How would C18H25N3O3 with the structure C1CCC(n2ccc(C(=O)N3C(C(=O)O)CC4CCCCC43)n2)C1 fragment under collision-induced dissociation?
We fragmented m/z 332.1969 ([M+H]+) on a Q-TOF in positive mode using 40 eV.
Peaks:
95.0243 = 76 [C4H3N2O+]
124.1127 = 12 [C8H14N+]
163.0873 = 100 [C9H11N2O+]
286.1920 = 3 [C17H24N3O+]
